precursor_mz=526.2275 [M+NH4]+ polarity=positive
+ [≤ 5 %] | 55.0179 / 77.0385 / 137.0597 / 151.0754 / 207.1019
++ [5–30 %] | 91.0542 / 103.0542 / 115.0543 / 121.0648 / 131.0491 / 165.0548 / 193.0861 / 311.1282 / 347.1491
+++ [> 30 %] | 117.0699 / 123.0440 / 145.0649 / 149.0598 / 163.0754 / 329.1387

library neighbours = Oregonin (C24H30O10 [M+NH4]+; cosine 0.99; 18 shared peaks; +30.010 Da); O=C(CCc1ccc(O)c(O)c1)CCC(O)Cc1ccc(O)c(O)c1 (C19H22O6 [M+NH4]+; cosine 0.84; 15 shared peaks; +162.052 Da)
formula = C25H32O11
precursor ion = C25H36NO11+
diagnostic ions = 91.0542 = benzyl/tropylium
class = Linear diarylheptanoids
np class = Shikimates and Phenylpropanoids / Diarylheptanoids / Linear diarylheptanoids
groups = ketone, phenol, alcohol, glycoside, benzene ring
name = Hirsutanonol5-O-glucoside
smiles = O=C(CCc1ccc(O)c(O)c1)CC(CCc1ccc(O)c(O)c1)OC1OC(CO)C(O)C(O)C1O
reported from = Alnus serrulatoides, Alnus japonica, among others
instrument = Orbitrap ID-X, MSn scans merged into one pseudo-MS2
collision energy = merged NCE 15/20/40/60
